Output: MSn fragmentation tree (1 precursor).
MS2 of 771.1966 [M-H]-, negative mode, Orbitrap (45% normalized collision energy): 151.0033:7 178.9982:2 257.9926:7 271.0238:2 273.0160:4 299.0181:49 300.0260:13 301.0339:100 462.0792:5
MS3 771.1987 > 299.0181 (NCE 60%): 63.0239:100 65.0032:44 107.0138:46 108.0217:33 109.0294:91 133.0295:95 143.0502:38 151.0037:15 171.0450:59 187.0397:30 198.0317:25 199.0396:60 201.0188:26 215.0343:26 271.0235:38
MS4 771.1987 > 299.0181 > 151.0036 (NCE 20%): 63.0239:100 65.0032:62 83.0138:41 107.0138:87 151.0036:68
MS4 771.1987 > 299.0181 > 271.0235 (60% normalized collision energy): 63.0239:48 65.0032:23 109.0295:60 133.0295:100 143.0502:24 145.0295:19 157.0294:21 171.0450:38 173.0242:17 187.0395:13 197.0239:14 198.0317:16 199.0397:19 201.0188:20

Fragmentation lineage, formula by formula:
C33H39O21- -(C18H32O14)-> C15H7O7- -(CO)-> C14H7O6-
Q: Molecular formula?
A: C33H40O21
Q: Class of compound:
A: Phenylpropanoids and polyketides > Flavonoids > Flavonoid glycosides
Q: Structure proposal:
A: CC1OC(Oc2c(-c3ccc(O)c(O)c3)oc3cc(OC4OC(CO)C(O)C(O)C4O)cc(O)c3c2=O)C(O)C(O)C1OC1OC(CO)C(O)C(O)C1O
